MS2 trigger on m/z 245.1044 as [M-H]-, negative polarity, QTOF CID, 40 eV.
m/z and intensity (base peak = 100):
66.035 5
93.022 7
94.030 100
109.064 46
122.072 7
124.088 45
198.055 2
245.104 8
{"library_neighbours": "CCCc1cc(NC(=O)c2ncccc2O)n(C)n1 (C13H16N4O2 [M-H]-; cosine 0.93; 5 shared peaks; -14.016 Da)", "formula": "C12H14N4O2", "fragments": "124.088 C6H10N3-; 122.072 C6H8N3-; 94.030 C5H4NO-; 66.035 C4H4N-", "smiles": "CCc1cc(NC(=O)c2ncccc2O)n(C)n1", "name": "N-(3-ethyl-1-methyl-1H-pyrazol-5-yl)-3-hydroxypyridine-2-carboxamide"}
